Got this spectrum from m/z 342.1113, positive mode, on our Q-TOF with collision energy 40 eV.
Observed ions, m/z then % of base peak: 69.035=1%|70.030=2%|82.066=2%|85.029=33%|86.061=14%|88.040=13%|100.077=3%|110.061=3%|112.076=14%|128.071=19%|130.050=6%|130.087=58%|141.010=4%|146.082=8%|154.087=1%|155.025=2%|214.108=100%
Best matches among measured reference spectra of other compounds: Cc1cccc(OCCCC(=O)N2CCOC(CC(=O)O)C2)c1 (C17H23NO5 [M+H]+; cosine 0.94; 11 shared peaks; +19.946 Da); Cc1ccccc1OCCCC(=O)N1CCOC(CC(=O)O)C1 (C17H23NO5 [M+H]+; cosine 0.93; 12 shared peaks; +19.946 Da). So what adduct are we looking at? [M+H]+. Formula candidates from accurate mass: C15H12FN7O2 (+1.1 ppm), C16H20ClNO5 (+3.0 ppm), C11H17F6NO4 (-6.3 ppm); 73 CHNOPSFCl formulas within 10 ppm. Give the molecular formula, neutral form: C16H20ClNO5. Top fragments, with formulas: 214.108 C10H16NO4+; 146.082 C6H12NO3+; 130.087 C6H12NO2+; 128.071 C6H10NO2+; 112.076 C6H10NO+; 88.040 C3H6NO2+; 86.061 C4H8NO+; 85.029 C4H5O2+. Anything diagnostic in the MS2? 100.077 = methylene-morpholinium. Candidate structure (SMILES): O=C(O)CC1CN(C(=O)CCCOc2ccccc2Cl)CCO1. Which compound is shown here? 2-{4-[4-(2-chlorophenoxy)butanoyl]morpholin-2-yl}acetic acid.
